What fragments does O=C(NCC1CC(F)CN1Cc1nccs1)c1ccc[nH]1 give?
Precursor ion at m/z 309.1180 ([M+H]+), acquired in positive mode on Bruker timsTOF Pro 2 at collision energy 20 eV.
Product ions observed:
98.006 5
131.099 12
199.071 24
216.097 56
224.120 60
242.077 33
289.113 2
309.119 100
Collision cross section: 166.9
